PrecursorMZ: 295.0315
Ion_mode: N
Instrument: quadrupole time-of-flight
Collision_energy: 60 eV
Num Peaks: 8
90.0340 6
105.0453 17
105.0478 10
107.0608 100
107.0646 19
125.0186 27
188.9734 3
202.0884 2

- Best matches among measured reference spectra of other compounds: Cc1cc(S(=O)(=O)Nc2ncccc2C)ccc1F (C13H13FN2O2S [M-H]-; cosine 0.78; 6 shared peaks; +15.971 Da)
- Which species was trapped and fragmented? [M-H]-
- Computed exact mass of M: 296.0386
- Assigned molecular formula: C13H13ClN2O2S
- Functional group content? sulfonamide; benzene ring; pyridine; aryl chloride
- Give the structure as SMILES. Cc1cc(S(=O)(=O)Nc2ncccc2C)ccc1Cl
